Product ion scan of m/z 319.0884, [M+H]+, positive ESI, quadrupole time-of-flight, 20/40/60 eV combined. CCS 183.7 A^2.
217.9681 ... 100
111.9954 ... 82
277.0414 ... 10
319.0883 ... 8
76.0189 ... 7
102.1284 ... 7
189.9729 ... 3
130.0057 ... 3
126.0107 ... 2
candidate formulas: C13H19ClN2O3S (+2.0 ppm), C17H16FO3P (-3.1 ppm), C11H24ClO4PS (-3.2 ppm), C8H19FN4O4S2 (-6.5 ppm); 74 CHNOPSFCl formulas within 10 ppm
formula: C13H19ClN2O3S
precursor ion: C13H20ClN2O3S+
fragments: 277.0414 C10H14ClN2O3S+; 217.9681 C7H5ClNO3S+; 111.9954 C5H3ClN+; 102.1284 C6H16N+; 76.0189 C5H2N+
smiles: CC(C)N(C(=O)CS(=O)(=O)c1ncccc1Cl)C(C)C
